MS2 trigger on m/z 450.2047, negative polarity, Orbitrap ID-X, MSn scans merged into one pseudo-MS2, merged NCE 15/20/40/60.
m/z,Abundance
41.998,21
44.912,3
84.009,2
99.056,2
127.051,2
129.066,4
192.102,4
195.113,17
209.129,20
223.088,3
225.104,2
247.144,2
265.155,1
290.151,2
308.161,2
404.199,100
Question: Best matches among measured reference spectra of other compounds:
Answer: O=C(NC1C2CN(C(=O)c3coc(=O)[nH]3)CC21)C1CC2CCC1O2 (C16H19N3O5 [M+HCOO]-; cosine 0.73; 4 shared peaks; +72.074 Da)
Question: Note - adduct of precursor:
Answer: [M+HCOO]-
Question: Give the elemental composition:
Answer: C21H28FN3O4
Question: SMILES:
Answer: CC1CC(C)CC2(C1)NC(=O)N(CC(=O)NC(C)C(O)c1ccc(F)cc1)C2=O
